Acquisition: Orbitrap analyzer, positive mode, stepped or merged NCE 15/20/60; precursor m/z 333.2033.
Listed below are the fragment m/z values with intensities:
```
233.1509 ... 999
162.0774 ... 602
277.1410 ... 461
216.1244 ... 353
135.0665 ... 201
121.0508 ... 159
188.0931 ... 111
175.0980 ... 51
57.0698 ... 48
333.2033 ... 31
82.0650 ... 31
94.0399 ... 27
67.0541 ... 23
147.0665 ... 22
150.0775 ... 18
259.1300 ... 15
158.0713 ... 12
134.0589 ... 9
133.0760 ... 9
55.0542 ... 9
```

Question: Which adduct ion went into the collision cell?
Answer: [M+H]+
Question: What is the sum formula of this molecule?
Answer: C16H24N6O2
Question: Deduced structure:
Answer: Cc1nnc2c(N3CCC(NC(=O)OC(C)(C)C)CC3)nccn12
Question: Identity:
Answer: tert-butyl n-(1-{3-methyl-[1,2,4]triazolo[4,3-a]pyrazin-8-yl}piperidin-4-yl)carbamate
